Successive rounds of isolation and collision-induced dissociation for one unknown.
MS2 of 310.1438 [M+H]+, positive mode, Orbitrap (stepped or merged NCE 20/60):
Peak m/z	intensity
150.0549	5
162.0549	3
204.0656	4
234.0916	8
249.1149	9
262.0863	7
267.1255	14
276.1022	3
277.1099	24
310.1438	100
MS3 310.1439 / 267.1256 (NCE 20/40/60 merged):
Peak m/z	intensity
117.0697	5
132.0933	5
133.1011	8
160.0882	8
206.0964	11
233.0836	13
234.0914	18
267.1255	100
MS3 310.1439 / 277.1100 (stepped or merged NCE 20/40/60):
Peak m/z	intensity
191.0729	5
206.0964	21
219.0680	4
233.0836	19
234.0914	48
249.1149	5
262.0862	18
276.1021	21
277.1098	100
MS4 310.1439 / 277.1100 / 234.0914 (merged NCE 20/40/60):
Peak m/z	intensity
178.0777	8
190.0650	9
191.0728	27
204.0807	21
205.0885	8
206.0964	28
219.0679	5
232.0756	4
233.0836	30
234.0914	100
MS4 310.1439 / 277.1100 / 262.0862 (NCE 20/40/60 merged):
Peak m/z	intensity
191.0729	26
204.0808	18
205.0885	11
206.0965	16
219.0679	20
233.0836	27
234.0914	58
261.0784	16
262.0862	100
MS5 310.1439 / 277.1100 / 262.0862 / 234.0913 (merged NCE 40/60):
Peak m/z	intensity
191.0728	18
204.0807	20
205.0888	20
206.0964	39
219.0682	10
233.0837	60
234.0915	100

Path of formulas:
C19H20NO3+, minus C2H3O gives C17H17NO2+
C19H20NO3+, minus CH5O gives C18H15NO2+, minus C2H3O gives C16H12NO+
C19H20NO3+, minus CH5O gives C18H15NO2+, minus CH3 gives C17H12NO2+, minus CO gives C16H12NO+
Write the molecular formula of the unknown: C19H19NO3
Any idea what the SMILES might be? O=c1c(-c2c(C)cc(C)cc2C)c(O)[nH]c2cc(OC)ccc12
